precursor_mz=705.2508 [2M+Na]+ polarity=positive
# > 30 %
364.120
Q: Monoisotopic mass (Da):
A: 341.1310
Q: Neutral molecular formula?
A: C17H19N5OS
Q: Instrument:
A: Bruker timsTOF Pro 2
Q: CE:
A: 20/40/60 eV combined
Q: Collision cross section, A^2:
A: 267.4
